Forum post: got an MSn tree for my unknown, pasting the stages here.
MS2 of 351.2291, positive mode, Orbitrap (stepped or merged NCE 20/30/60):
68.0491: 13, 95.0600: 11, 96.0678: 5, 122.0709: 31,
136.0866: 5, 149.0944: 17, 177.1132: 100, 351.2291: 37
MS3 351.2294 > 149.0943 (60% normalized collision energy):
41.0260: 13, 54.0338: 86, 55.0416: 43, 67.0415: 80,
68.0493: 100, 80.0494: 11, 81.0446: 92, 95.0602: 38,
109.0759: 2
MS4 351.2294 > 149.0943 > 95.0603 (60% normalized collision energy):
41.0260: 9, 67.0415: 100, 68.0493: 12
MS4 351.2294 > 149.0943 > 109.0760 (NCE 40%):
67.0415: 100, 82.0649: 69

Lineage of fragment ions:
C20H27N6+ -(C12H16N3)-> C8H11N3+ -(C2H2N)-> C6H9N2+
{"adduct": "[M+H]+", "formula": "C20H26N6", "smiles": "CC(C)(C)c1nc2ccccc2n1C1CN(Cc2nnc3n2CCC3)C1"}
